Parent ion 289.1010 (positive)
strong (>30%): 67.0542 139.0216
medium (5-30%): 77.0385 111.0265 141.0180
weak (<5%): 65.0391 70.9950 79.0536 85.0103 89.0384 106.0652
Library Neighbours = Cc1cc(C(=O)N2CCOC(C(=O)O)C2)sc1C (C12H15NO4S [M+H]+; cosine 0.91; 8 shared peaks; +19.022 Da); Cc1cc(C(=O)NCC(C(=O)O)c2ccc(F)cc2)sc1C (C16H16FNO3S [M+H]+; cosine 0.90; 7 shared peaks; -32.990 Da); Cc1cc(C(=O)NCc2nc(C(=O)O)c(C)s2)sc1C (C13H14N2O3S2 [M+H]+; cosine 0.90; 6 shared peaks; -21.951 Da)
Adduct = [M+H]+
Candidate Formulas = C23H12 (-0.6 ppm), C11H19ClF2O4 (-0.9 ppm), C15H16N2O2S (+1.6 ppm); 44 CHNOPSFCl formulas within 10 ppm
Formula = C15H16N2O2S
Diagnostic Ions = 77.0385 = phenyl
Groups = amide, benzene ring, thiophene
Smiles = Cc1cc(C(=O)Nc2ccc(CC(N)=O)cc2)sc1C
Name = N-[4-(carbamoylmethyl)phenyl]-4,5-dimethylthiophene-2-carboxamide
Instrument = Bruker timsTOF Pro 2
Collision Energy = 60 eV
Ccs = 172.5
